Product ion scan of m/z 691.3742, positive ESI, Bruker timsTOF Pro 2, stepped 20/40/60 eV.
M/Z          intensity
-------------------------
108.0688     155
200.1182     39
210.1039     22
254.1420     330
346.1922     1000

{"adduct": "[2M+H]+", "formula": "C22H23N3O", "rdbe": "13", "smiles": "CCC(C(=O)Nc1ccc(NCc2ccccn2)cc1)c1ccccc1"}
